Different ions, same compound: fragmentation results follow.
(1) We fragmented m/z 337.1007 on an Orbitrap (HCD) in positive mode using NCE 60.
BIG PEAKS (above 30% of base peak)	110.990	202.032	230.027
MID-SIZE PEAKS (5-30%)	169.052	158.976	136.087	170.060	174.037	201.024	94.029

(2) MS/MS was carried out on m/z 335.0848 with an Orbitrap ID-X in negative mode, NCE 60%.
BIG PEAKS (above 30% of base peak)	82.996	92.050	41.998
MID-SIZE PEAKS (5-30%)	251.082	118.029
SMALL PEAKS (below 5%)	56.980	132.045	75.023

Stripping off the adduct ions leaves 336.0934 from 337.1007 as [M+H]+; 336.0921 from 335.0848 as [M-H]-.
Formula	C19H16N2O2S
Fragments	from the [M+H]+ precursor, 230.027 C12H8NO2S+, 202.032 C11H8NOS+, 201.024 C11H7NOS+, 174.037 C10H8NS+, 110.990 C5H3OS+
Name	N-[3-(3-toluidinocarbonyl)phenyl]-2-thiophenecarboxamide
Smiles	Cc1cccc(NC(=O)c2cccc(NC(=O)c3cccs3)c2)c1
